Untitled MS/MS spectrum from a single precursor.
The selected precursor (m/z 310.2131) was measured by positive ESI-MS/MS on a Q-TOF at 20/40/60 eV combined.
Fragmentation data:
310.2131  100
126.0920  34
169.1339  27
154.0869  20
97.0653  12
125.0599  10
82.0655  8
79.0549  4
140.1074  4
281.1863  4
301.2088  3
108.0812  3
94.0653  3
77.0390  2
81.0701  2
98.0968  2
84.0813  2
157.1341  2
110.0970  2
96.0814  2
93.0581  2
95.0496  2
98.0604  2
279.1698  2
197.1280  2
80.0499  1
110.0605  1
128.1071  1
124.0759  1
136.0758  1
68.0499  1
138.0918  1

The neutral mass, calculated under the [M+H]+ assumption, is 310.2131 - 1.0073 = 309.2058 Da.
15 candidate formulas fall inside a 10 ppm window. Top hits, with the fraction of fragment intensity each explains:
C9H27N9OS -0.3 ppm, 76%
C16H27N3O3 +1.9 ppm, 98%
C10H28N7O2P +5.2 ppm, 67%
C9H24FN9O2 +6.9 ppm, 66%
Fragment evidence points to C16H27N3O3; deviation +1.9 ppm, 5 rings plus double bonds.
How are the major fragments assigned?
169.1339 C9H17N2O+, loss of C7H11NO2
154.0869 C8H12NO2+, loss of C8H16N2O
126.0920 C7H12NO+, loss of C9H16N2O2
125.0599 C7H9O2+, loss of C9H19N3O
97.0653 C6H9O+, loss of C10H19N3O2
82.0655 C5H8N+, loss of C11H20N2O3
79.0549 C6H7+, loss of C10H21N3O3
Which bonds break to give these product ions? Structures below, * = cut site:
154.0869 *C(=O)C12CNCC1CCOC2
126.0920 *C12CNCC1CCOC2
These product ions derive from CC1(C)CN(C(=O)C23CNCC2CCOC3)CC2(CNC2)O1, molecular formula C16H27N3O3.
